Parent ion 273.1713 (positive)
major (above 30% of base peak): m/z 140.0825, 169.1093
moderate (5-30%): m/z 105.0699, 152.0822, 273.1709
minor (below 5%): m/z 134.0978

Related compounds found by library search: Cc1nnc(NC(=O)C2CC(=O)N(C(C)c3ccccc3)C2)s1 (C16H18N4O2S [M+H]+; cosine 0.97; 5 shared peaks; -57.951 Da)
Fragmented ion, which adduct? [M+H]+
Formula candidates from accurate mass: C15H20N4O (+1.1 ppm), C15H28S2 (+2.9 ppm), C9H22F2N4O3 (-7.3 ppm); 10 CHNOPSFCl formulas within 10 ppm
Elemental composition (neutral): C15H20N4O
What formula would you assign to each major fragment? 169.1093 C7H13N4O+; 152.0822 C7H10N3O+; 140.0825 C6H10N3O+; 105.0699 C8H9+
Tentative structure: CC(NCc1nnc2n1CCOCC2)c1ccccc1
Which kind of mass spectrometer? Bruker timsTOF Pro 2
Collision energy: 20 eV
CCS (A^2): 159.4
